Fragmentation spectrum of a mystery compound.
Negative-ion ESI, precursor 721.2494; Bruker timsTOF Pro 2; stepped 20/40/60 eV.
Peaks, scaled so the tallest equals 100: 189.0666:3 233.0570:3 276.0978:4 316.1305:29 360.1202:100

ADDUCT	[2M-H]-
FORMULA	C17H19N3O6
SMILES	CCn1c(=O)[nH]c2cc(C(=O)N3CCOC(CC(=O)O)C3)ccc2c1=O
NAME	2-[4-(3-ethyl-2,4-dioxo-1,2,3,4-tetrahydroquinazoline-7-carbonyl)morpholin-2-yl]acetic acid
